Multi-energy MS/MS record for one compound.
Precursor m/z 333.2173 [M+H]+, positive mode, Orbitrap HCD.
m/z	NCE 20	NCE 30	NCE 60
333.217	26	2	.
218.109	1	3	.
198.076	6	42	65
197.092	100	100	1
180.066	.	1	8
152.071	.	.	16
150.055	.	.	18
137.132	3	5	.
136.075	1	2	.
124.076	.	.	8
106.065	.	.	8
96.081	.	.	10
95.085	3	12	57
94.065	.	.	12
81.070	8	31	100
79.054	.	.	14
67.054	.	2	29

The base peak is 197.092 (C9H13N2O3+) when the collision energy is low and 81.070 (C6H9+) when it is high.
1. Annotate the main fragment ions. 197.092 C9H13N2O3+, 152.071 C8H10NO2+, 150.055 C8H8NO2+, 95.085 C7H11+, 94.065 C6H8N+, 81.070 C6H9+, 79.054 C6H7+, 67.054 C5H7+
2. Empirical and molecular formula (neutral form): C19H28N2O3
3. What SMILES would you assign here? C1(c2nc(C(=O)NC3CCC4CCCCC4C3)co2)CCOCC1
